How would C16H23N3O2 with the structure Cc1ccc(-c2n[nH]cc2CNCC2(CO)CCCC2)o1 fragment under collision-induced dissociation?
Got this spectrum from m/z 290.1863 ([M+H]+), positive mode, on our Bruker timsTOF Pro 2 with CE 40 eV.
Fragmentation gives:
(95.086,76) "C7H11+"
(106.066,235)
(116.050,115)
(118.054,70) "C7H6N2+"
(119.061,118) "C7H7N2+"
(133.077,556) "C8H9N2+"
(161.072,999) "C9H9N2O+"
CCS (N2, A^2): 168.6
